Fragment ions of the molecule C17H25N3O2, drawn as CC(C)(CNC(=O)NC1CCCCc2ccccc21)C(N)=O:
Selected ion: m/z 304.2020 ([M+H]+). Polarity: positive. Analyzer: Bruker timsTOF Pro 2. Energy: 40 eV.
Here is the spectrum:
- s (>30%): 100.076 [C5H10NO+]; 145.102 [C11H13+]
- m (5-30%): 72.082 [C4H10N+]; 91.055 [C7H7+]; 98.061 [C5H8NO+]; 105.071 [C8H9+]; 115.088 [C5H11N2O+]; 117.071 [C9H9+]; 117.103 [C5H13N2O+]; 130.079 [C10H10+]; 143.083 [C6H11N2O2+]
- w (<5%): 115.055 [C9H7+]
CCS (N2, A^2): 171.9
